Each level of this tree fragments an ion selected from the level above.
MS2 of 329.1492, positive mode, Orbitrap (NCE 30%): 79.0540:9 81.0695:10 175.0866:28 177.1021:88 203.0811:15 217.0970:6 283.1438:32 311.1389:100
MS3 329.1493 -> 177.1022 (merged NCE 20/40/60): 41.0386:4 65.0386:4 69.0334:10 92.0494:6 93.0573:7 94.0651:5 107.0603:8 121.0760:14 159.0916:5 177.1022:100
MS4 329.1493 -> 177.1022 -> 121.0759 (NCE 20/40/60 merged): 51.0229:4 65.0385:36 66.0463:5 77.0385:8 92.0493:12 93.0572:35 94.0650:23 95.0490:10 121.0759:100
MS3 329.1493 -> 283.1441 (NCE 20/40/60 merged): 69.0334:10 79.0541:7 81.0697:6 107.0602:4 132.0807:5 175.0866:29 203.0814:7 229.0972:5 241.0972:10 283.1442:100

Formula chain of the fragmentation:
C18H21N2O4+ -(C8H8O3)-> C10H13N2O+ -(C3H4O)-> C7H9N2+
C18H21N2O4+ -(CH2O2)-> C17H19N2O2+
Identify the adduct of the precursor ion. [M+H]+. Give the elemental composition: C18H20N2O4. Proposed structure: O=C(O)C1CC=CCC1C(=O)Nc1ccc(N2CCCC2=O)cc1.
